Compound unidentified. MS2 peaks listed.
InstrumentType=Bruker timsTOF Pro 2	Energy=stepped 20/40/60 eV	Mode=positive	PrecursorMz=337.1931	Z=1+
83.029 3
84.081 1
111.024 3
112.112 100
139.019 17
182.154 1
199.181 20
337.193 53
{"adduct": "[M+H]+", "neutral_mass": "336.1849", "fragments": "199.181 C11H23N2O+; 139.019 C7H4FO2+; 112.112 C7H14N+", "formula": "C18H25FN2O3", "rdbe": "7", "smiles": "c1(F)ccc(O)c(C(=O)N2CCC(CCN3CCOCC3)CC2)c1"}
